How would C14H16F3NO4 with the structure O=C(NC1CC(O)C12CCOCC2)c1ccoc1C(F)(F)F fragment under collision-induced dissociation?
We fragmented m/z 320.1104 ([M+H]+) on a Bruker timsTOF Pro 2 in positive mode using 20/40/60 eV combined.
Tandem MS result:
{"mz": [67.054, 77.038, 79.054, 81.069, 91.055, 93.070, 95.086, 103.055, 105.070, 107.011, 120.008, 123.081, 135.006, 140.014, 160.020, 163.000, 180.027, 272.089, 302.100, 320.111], "h": [4, 15, 10, 3, 7, 17, 10, 4, 36, 8, 15, 46, 32, 7, 11, 100, 13, 9, 18, 24]}
CCS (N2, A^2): 160.9
